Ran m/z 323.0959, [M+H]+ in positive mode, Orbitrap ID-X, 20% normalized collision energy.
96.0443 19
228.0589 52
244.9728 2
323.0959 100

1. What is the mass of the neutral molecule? 322.0888
2. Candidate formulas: C16H16ClFN2O2 (+0.6 ppm), C17H14N4OS (-0.6 ppm), C13H20Cl2F4 (+2.5 ppm); 34 CHNOPSFCl formulas within 5 ppm
3. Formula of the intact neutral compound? C17H14N4OS
4. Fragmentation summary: 228.0589 C12H10N3S+; 96.0443 C5H6NO+
5. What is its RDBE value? 13
6. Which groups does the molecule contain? benzene ring, thiophene, pyrimidine
7. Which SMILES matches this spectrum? Cc1ocnc1CNc1ncnc2sc(-c3ccccc3)cc12
